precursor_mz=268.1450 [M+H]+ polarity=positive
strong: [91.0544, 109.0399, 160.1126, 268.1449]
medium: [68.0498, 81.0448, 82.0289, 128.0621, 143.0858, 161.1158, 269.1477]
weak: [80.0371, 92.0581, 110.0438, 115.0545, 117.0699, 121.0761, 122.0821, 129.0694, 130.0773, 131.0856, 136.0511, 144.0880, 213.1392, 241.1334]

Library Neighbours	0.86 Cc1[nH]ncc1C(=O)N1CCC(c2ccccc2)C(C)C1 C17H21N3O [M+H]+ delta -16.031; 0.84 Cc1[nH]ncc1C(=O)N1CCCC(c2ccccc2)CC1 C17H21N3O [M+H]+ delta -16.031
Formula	C16H17N3O
Groups	amide, benzene ring, pyrrolidine
Smiles	O=C(c1ccnnc1)N1CCC(Cc2ccccc2)C1
Instrument	Bruker timsTOF Pro 2
Collision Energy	stepped 20/40/60 eV
Ccs	163.1
